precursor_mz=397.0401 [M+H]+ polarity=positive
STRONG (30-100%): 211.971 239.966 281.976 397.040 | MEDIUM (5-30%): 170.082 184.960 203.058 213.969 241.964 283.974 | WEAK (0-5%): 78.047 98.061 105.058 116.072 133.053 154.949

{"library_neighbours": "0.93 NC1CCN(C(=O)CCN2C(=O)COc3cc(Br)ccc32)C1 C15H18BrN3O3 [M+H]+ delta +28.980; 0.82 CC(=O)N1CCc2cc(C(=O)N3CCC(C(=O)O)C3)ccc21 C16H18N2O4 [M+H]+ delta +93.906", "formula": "C16H17BrN2O5", "groups": "carboxylic acid, amide, lactam, benzene ring, pyrrolidine, aryl bromide", "smiles": "O=C(O)C1CCN(C(=O)CCN2C(=O)COc3cc(Br)ccc32)C1", "instrument": "Bruker timsTOF Pro 2", "collision_energy": "20/40/60 eV combined", "ccs": "184.8"}
